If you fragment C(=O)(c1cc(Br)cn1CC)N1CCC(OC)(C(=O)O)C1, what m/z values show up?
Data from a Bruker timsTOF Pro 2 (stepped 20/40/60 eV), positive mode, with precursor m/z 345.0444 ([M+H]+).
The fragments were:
#1 92.050 / 3 "C6H6N+"
#2 92.933 / 2
#3 93.058 / 6 "C6H7N+"
#4 143.945 / 10 "C4H3BrN+"
#5 171.940 / 11 "C5H3BrNO+"
#6 171.976 / 3 "C6H7BrN+"
#7 172.060 / 2 "C7H10NO4+"
#8 199.971 / 100 "C7H7BrNO+"
#9 345.045 / 6 "C13H18BrN2O4+"
CCS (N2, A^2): 169.5
